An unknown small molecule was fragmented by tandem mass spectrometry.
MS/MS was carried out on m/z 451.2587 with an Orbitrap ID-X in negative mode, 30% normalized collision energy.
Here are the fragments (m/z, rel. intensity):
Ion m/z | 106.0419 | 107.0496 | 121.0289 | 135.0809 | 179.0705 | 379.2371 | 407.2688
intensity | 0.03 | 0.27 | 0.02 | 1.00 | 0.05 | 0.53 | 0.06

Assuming [M-H]-, what neutral mass results? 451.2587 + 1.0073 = 452.2660 Da.
Entry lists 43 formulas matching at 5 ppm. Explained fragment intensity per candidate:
C20H33FN8O3 0.0 ppm, 97%
C21H37N6O3P -1.1 ppm, 97%
C17H34F2N8O4 -2.5 ppm, 100%
C27H36N2O4 -3.4 ppm, 100%
C18H38FN6O4P -3.6 ppm, 100%
Fragment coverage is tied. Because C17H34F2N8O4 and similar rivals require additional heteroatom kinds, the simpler C27H36N2O4 is chosen (-3.4 ppm; RDBE 11).
Interpretation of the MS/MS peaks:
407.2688 C26H35N2O2-, loss of carbon dioxide (CO2)
379.2371 C24H31N2O2-, loss of C3H4O2
179.0705 C10H11O3-, loss of C17H24N2O
135.0809 C9H11O-, loss of C18H24N2O3
107.0496 C7H7O-, loss of C20H28N2O3
Name: Repaglinide; Formula: C27H36N2O4; SMILES: CCOc1cc(CC(=O)NC(CC(C)C)c2ccccc2N2CCCCC2)ccc1C(=O)O
npclassifier: Terpenoids > Diterpenoids
Source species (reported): Salvia regla
